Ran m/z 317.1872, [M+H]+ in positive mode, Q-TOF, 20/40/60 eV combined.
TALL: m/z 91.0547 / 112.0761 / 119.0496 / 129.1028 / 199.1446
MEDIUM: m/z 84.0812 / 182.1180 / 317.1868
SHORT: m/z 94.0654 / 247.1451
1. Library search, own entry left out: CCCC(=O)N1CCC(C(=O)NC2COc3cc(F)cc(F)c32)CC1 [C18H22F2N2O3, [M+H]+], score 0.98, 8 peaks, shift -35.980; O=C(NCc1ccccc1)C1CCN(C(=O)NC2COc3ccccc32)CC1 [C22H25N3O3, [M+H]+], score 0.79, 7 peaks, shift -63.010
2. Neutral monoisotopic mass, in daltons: 316.1787
3. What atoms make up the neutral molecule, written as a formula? C18H24N2O3
4. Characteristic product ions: 91.0547 = benzyl/tropylium, 84.0812 = tetrahydropyridinium (piperidine type)
5. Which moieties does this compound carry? amide, benzene ring, piperidine
6. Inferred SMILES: CC(C)C(=O)N1CCC(C(=O)NC2COc3ccccc32)CC1
